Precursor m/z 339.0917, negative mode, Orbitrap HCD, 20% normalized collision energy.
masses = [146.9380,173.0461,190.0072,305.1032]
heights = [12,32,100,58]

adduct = [M-H]-
neutral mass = 340.0994
candidate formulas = C13H21FO7S (-0.7 ppm), C17H16N4O2S (-1.2 ppm), C16H20O6S (+2.7 ppm), C10H18F5N2O3P (+4.3 ppm); 43 CHNOPSFCl formulas within 5 ppm
formula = C17H16N4O2S
fragments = 190.0072 C8H4N3OS-
rdbe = 12
smiles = CCc1ccc(C(=O)NC(=S)Nc2ccc3[nH]c(=O)[nH]c3c2)cc1
